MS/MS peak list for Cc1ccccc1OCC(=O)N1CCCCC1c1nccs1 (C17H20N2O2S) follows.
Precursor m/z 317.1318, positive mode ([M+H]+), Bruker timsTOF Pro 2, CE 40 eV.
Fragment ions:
strong (>30%): 121.0654 91.0545
medium (5-30%): 204.1397 190.1230 181.0796 152.0535 138.0378 124.0220 112.0217 99.0137 98.0060 93.0702 86.0060 84.0810 70.0654
weak (<5%): 209.0744 150.0389 137.0303 97.0882 96.0811
Collision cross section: 167.5
